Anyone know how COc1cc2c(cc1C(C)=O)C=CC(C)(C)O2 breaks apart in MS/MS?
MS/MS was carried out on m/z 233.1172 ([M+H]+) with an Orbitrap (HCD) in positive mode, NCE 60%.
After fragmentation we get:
43.0180	100	C2H3O+
91.0542	17	C7H7+
129.0700	15	C10H9+
145.0649	14	C10H9O+
161.0598	23	C10H9O2+
175.0757	15	C11H11O2+
185.0600	35	C12H9O2+
203.0705	28	C12H11O3+
